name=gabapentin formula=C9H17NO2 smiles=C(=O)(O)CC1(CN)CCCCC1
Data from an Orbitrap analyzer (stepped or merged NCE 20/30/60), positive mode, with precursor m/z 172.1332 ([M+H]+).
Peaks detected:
strong (>30%): 55.0178 [C3H3O+] 67.0543 [C5H7+] 137.0958 [C9H13O+] 154.1223 [C9H16NO+] 172.1330 [C9H18NO2+]
medium (5-30%): 55.0543 [C4H7+] 91.0543 93.0699 [C7H9+] 95.0855 [C7H11+] 109.1010 [C8H13+] 119.0853 [C9H11+] 155.1064 [C9H15O2+]
weak (<5%): 69.0700 [C5H9+] 81.0700 [C6H9+] 95.0495 [C6H7O+] 136.1120 [C9H14N+]
